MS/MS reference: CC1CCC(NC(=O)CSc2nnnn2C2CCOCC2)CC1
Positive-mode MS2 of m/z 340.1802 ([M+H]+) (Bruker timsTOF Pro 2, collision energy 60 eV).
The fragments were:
ABUNDANT: 67.055,90.001,95.086,97.102,115.008 | LESS ABUNDANT: 65.039,77.039,85.065,87.002,91.054,93.070,143.002
Collision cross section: 188.8
